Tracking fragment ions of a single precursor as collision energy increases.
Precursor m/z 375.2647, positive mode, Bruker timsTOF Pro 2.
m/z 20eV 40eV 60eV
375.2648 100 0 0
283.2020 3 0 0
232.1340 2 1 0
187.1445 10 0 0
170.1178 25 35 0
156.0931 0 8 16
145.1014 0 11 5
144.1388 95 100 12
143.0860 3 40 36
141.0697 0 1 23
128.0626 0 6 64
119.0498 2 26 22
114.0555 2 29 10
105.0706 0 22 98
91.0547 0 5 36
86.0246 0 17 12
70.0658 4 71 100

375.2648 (C22H35N2O3+) rules the low-energy spectrum, and 70.0658 (C4H8N+) rules the high-energy one.
Which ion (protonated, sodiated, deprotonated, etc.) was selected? [M+H]+. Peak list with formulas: 187.1445 C9H19N2O2+, 170.1178 C9H16NO2+, 156.0931 C12H12+, 145.1014 C11H13+, 144.1388 C8H18NO+, 143.0860 C11H11+, 141.0697 C11H9+, 128.0626 C10H8+. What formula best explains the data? C22H34N2O3. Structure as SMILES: Cc1ccccc1C1(CNC(=O)N2CCC(OCC(C)C)C2)CCOCC1.
